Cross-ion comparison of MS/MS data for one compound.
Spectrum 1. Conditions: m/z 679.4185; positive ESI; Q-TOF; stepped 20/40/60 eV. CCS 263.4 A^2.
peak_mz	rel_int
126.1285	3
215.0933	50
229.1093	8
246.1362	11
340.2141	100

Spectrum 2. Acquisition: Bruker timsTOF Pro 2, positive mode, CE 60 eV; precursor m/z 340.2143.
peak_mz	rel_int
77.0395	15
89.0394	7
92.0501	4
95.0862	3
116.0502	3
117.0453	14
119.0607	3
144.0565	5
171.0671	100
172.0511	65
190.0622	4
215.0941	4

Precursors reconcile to 339.2056 from 679.4185 as [2M+H]+, 339.2070 from 340.2143 as [M+H]+.
- Elemental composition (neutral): C19H25N5O
- What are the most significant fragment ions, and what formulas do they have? from the [M+H]+ precursor, 172.0511 C9H6N3O+, 171.0671 C9H7N4+, 144.0565 C8H6N3+, 92.0501 C6H6N+, 77.0395 C6H5+
- Any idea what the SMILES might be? N1(C(=O)c2ncn(-c3ccccc3)n2)CCN(C)CC12CCCCC2
